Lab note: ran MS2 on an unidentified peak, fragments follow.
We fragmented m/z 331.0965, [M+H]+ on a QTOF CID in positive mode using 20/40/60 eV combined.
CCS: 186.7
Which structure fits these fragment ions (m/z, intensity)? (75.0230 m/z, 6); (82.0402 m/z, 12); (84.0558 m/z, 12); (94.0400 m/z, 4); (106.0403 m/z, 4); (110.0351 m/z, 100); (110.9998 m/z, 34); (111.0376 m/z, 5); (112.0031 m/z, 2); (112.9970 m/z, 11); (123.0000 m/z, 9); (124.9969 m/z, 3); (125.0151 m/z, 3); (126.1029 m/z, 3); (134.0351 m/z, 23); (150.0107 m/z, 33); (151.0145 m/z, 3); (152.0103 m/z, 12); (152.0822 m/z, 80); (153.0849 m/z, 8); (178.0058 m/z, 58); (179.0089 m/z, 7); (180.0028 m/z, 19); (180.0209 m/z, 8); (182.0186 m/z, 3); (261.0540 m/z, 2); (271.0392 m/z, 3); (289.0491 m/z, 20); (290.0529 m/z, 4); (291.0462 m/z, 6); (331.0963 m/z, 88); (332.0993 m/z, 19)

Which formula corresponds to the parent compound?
C16H15ClN4O2
Please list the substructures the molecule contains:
amide; benzene ring; pyrazole; aryl chloride
What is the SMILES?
CCCn1nccc1NC(=O)c1cc(-c2cccc(Cl)c2)no1
